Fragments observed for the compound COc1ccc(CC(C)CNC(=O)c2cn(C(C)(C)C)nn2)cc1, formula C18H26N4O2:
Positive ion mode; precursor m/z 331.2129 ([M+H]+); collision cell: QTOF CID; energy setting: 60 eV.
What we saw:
mz, norm. int., Ion
77.039, 17, C6H5+
78.046, 9, C6H6+
91.054, 24, C7H7+
115.055, 9, C9H7+
118.066, 12, 
119.073, 13, 
121.065, 100, C8H9O+
130.066, 31, 
131.073, 23, 
146.062, 17, 
147.068, 13, C7H7N4+
158.073, 10, 
